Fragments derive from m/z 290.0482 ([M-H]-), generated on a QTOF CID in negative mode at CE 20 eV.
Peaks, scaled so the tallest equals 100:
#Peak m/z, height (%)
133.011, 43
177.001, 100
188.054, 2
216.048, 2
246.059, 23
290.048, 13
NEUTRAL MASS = 291.0565
PRECURSOR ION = C14H12NO4S-
FRAGMENTS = 246.059 C13H12NO2S-, 133.011 C8H5S-
NEUTRAL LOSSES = CO2 (carbon dioxide) to 246.059
FORMULA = C14H13NO4S
RDBE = 9
GROUPS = carboxylic acid; amide; benzene ring; morpholine; thiophene
SMILES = O=C(O)C1COCCN1C(=O)c1csc2ccccc12
NAME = 4-(1-benzothiophene-3-carbonyl)morpholine-3-carboxylic acid
